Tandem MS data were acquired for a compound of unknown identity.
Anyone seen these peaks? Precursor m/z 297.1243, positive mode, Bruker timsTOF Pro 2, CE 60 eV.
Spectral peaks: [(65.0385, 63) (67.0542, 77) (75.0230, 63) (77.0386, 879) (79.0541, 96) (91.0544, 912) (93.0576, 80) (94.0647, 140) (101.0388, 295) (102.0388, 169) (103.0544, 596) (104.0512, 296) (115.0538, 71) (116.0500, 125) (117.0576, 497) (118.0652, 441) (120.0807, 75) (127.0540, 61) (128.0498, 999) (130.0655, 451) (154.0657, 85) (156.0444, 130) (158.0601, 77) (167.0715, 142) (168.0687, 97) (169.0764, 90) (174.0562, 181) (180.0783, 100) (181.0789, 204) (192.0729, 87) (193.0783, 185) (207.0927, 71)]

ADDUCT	[M+H-CH3OH]+
NEUTRAL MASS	328.1423
DIAGNOSTIC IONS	91.0544 = benzyl/tropylium, 77.0386 = phenyl
FORMULA	C18H20N2O4
GROUPS	ester, amide, methoxy, benzene ring
SMILES	CCc1cccc(C(=O)OC)c1NC(=O)c1noc2c1CCCC2
NAME	methyl 3-ethyl-2-(4,5,6,7-tetrahydro-1,2-benzoxazole-3-amido)benzoate
